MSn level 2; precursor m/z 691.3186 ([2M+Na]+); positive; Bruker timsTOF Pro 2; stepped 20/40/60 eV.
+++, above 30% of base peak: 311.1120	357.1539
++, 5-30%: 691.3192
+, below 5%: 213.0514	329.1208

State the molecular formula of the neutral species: C16H22N4O4. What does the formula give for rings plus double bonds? 8.
